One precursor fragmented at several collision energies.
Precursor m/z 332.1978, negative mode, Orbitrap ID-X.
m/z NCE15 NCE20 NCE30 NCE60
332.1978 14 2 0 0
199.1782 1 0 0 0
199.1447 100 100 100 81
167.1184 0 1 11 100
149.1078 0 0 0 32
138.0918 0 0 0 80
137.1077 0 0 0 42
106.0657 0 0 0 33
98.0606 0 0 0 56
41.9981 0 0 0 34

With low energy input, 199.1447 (C10H19N2O2-) is the prominent product ion; with high energy input, 167.1184 (C9H15N2O-) is.
1. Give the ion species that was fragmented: [M-H]-
2. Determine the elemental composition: C18H27N3O3
3. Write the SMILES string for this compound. COCC(C)NC(=O)C1CCCN(C(=O)Nc2cccc(C)c2)C1
